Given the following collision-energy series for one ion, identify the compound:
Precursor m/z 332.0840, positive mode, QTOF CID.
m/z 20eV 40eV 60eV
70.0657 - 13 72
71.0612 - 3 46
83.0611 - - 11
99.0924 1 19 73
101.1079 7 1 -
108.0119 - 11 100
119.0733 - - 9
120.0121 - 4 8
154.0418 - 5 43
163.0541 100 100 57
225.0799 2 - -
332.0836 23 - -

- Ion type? [M+H]+
- Which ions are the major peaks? 154.0418 C8H9ClN+; 108.0119 C2H6NO2S+; 99.0924 C5H11N2+; 83.0611 C4H7N2+; 71.0612 C3H7N2+; 70.0657 C4H8N+
- Suggest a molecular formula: C13H18ClN3O3S
- Best-matching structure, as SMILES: Cc1ccc(NC(=O)CN2CCCN(C)S2(=O)=O)cc1Cl
